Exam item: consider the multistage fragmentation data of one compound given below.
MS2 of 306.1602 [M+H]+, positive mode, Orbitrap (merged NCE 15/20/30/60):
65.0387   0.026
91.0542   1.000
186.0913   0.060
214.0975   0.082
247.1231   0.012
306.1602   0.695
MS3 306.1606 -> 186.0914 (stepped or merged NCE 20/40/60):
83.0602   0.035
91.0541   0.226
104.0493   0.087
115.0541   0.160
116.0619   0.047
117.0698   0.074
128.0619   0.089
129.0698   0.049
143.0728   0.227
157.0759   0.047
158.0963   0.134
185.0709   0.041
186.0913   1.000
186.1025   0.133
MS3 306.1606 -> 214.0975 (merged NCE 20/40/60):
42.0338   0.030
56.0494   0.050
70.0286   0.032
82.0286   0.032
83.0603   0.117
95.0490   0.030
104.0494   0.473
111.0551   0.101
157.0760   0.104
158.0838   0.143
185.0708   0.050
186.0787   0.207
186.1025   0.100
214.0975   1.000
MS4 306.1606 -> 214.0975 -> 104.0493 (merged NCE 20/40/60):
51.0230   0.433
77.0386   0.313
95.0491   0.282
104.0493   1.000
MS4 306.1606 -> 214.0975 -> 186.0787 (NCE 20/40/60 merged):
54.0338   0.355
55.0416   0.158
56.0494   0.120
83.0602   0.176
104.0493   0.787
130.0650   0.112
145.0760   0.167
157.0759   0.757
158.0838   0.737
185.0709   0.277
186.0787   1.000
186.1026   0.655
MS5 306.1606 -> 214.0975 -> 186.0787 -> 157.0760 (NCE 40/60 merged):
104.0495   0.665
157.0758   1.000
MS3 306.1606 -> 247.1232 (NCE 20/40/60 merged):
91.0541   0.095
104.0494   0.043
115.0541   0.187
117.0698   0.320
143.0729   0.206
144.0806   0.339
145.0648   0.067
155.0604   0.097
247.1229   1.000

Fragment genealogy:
C19H20N3O+ -(C7H8)-> C12H12N3O+ -(C5H6N2O)-> C7H6N+
C19H20N3O+ -(C7H8)-> C12H12N3O+ -(CH2N)-> C11H10N2O+ -(CHO)-> C10H9N2+
C19H20N3O+ -(C2H5NO)-> C17H15N2+
FORMULA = C19H19N3O
SMILES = CN(Cc1ccccc1)Cc1cc(=O)nc(-c2ccccc2)[nH]1
